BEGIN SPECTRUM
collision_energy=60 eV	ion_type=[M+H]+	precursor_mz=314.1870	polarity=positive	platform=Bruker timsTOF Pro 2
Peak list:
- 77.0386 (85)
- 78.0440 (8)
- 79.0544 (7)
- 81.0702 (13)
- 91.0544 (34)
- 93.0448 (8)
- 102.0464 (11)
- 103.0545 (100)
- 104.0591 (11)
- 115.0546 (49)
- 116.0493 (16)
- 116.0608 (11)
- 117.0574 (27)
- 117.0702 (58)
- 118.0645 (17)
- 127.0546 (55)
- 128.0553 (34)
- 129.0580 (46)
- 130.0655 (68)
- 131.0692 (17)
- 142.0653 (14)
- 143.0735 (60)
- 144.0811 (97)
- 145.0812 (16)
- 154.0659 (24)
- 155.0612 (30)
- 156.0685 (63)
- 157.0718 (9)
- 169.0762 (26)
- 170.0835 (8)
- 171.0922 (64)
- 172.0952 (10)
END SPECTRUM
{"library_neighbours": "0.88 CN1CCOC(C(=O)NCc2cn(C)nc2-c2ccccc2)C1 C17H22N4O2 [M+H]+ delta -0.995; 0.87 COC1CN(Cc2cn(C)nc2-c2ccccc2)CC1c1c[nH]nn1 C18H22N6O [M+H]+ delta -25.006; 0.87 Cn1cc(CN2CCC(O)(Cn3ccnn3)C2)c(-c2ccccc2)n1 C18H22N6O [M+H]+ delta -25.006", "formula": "C18H23N3O2", "precursor_ion": "C18H24N3O2+", "fragments": "144.0811 C10H10N+, 103.0545 C8H7+, 77.0386 C6H5+", "diagnostic_ions": "91.0544 = benzyl/tropylium; 77.0386 = phenyl", "smiles": "CC(NC(=O)C1(C)CCOCC1)c1cccc(-n2cccn2)c1"}
